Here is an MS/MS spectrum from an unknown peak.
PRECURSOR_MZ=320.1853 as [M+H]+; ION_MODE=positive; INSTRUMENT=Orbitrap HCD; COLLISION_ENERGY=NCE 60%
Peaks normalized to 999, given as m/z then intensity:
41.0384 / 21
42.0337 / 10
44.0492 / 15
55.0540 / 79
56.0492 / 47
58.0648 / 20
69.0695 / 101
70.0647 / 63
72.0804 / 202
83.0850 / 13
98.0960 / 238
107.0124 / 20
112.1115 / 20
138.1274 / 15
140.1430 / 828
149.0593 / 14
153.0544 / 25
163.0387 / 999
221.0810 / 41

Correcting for [M+H]+, the parent compound comes out at 320.1853 - 1.0073 = 319.1780 Da.
Formula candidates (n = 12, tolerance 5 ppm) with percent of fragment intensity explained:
C16H27F2NOS -0.4 ppm, 99%
C18H25NO4 -1.0 ppm, 100%
C13H26ClN5O2 +1.6 ppm, 97%
C11H25N7O2S -3.2 ppm, 99%
C11H22F5N5 -4.7 ppm, 61%
Fragment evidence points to C18H25NO4; deviation -1.0 ppm, 7 rings plus double bonds.
The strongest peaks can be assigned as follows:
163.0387 C9H7O3+, loss of C9H19NO
140.1430 C9H18N+, loss of C9H8O4
98.0960 C6H12N+, loss of C12H14O4
72.0804 C4H10N+, loss of C14H16O4
69.0695 C5H9+, loss of C13H17NO4
Fragment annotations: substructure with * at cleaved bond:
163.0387 *C(=O)c1ccc2c(c1)OCCO2
140.1430 *C(C)CN1CCC(C)CC1
98.0960 *N1CCC(C)CC1
On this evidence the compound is 1-(4-methylpiperidin-1-yl)propan-2-yl 2,3-dihydro-1,4-benzodioxine-6-carboxylate (C18H25NO4), SMILES CC1CCN(CC(C)OC(=O)c2ccc3c(c2)OCCO3)CC1.
